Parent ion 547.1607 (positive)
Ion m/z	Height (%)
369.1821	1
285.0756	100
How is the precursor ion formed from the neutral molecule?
[2M+Na]+
Based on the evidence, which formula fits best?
C15H10N4O
What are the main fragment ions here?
285.0756 C15H10N4NaO+
MS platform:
Bruker timsTOF Pro 2
Collision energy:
20/40/60 eV combined
CCS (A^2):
222.6
